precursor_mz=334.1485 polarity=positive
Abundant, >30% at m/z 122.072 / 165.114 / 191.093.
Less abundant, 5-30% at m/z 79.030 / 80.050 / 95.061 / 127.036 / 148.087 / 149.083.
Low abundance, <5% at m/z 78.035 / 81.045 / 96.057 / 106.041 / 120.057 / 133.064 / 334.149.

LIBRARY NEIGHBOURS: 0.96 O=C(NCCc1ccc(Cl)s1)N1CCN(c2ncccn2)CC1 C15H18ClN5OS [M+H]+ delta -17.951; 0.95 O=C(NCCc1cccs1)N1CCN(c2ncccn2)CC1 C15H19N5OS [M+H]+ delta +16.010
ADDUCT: [M+H]+
NEUTRAL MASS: 333.1401
CANDIDATE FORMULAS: C13H26F3NOS2 (+1.3 ppm), C16H17F2N5O (+3.3 ppm), C12H22F3NO6 (+3.9 ppm), C18H23NO3S (+4.1 ppm), C16H25F2NS2 (+4.7 ppm); 44 CHNOPSFCl formulas within 10 ppm
FORMULA: C16H17F2N5O
SMILES: O=C(NCc1cc(F)ccc1F)N1CCN(c2ncccn2)CC1
INSTRUMENT: Bruker timsTOF Pro 2
COLLISION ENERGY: stepped 20/40/60 eV
CCS: 165.1
